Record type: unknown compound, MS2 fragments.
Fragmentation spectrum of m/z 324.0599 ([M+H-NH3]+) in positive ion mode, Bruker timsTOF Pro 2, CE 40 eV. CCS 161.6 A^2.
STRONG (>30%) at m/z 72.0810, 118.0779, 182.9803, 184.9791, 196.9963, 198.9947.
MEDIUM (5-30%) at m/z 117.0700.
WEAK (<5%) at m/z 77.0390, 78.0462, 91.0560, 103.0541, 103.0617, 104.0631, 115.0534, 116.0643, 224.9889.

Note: [M+H-NH3]+ assumed; M = 324.0599 + 16.0193 = 340.0792 Da.
The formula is C15H21BrN2O2 (+1.6 ppm, RDBE 6).
Annotated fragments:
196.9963 C9H10Br+, loss of C6H9NO2
182.9803 C8H8Br+, loss of C7H11NO2
118.0779 C9H10+, loss of C6H9BrNO2
117.0700 C9H9+, loss of C6H10BrNO2
72.0810 C4H10N+, loss of C11H9BrO2
Assign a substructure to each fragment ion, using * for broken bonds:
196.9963 *CCc1ccc(Br)c(C)c1
182.9803 *Cc1ccc(Br)c(C)c1
118.0779 *CCc1ccc(*)c(C)c1
117.0700 *CCc1ccc(*)c(C)c1
Compound: Cc1cc(CCC(=O)N(CC(N)=O)C(C)C)ccc1Br; Formula: C15H21BrN2O2
